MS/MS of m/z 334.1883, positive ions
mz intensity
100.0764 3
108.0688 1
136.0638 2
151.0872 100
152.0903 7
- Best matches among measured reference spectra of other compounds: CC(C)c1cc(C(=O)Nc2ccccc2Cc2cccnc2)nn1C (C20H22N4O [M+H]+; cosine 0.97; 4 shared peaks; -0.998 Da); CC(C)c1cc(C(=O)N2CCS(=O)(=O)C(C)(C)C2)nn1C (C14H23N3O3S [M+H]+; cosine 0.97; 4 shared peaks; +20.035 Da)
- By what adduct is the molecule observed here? [M+H]+
- Neutral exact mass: 333.1801
- Formula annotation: C16H23N5O3
- Assign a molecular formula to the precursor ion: C16H24N5O3+
- Groups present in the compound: amide, methoxy, pyrrolidine, pyrazole
- SMILES: COC1CC(c2nc(C)no2)N(C(=O)c2cc(C(C)(C)C)n[nH]2)C1
- Instrument: Bruker timsTOF Pro 2
- CE: 40 eV
- Collision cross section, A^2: 180.5
